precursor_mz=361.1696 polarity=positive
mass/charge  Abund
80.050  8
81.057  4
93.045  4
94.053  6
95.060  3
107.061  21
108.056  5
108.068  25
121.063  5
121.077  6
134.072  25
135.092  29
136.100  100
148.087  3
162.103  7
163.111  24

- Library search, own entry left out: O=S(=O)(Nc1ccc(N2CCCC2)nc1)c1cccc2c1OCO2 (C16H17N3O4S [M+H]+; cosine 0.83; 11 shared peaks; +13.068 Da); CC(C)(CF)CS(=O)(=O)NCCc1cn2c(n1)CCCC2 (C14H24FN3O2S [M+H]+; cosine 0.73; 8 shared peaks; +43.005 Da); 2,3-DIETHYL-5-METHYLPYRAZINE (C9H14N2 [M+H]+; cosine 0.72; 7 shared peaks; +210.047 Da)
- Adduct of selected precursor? [M+H]+
- Which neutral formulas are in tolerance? C18H24N4O2S (+0.9 ppm), C15H28ClF3N2S (+2.6 ppm), C10H29ClN8S2 (-6.1 ppm); 74 CHNOPSFCl formulas within 10 ppm
- What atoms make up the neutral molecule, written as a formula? C18H24N4O2S
- Fragmentation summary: 162.103 C9H12N3+; 136.100 C8H12N2+; 135.092 C8H11N2+; 134.072 C7H8N3+; 108.068 C6H8N2+; 107.061 C6H7N2+; 94.053 C5H6N2+; 80.050 C5H6N+
- Exam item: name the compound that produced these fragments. 3-(dimethylamino)-4-methyl-N-[6-(pyrrolidin-1-yl)pyridin-3-yl]benzene-1-sulfonamide
- 2D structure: Cc1ccc(S(=O)(=O)Nc2ccc(N3CCCC3)nc2)cc1N(C)C
- Which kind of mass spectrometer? Bruker timsTOF Pro 2
- Energy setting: 60 eV
- CCS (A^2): 194.7
